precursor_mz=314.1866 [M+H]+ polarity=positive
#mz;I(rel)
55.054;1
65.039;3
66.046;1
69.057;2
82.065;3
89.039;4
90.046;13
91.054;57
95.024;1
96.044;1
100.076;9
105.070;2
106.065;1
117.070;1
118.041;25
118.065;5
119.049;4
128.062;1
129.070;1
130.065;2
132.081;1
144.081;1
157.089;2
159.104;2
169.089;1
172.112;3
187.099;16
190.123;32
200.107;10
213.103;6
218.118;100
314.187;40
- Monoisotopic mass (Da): 313.1790
- Which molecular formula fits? C18H23N3O2
- Which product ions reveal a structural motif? 91.054 = benzyl/tropylium
- 2D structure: C(=O)(c1ccc(Cn2nc(C)cc2C)cc1)N1CCC(CO)C1
- Instrument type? Orbitrap ID-X, MSn scans merged into one pseudo-MS2
- Collision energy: merged NCE 20/30/40/60
